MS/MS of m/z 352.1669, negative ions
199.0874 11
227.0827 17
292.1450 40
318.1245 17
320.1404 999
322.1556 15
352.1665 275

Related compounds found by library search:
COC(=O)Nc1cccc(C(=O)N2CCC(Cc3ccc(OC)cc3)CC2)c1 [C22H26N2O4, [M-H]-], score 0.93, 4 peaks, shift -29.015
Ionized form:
[M-H]-
Neutral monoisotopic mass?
353.1739
Chemical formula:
C20H23N3O3
Putative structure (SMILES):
C1(Cc2cccnc2)CCN(C(=O)c2cccc(NC(=O)OC)c2)CC1
MS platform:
Bruker timsTOF Pro 2
Which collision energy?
20 eV
Collision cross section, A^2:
187.2
